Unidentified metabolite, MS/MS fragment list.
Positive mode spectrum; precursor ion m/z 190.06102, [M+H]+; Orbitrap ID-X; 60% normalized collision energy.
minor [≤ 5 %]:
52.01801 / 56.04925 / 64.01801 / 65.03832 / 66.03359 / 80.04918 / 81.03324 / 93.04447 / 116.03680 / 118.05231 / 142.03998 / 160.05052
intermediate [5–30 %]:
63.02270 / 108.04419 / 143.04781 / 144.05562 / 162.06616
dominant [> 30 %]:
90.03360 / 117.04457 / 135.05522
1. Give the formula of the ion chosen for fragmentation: C9H8N3O2+
2. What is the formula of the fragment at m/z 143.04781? C8H5N3+
3. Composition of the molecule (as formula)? C9H7N3O2
4. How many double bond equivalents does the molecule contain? 8
5. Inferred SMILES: O=C(O)c1cccc(-n2cccn2)n1
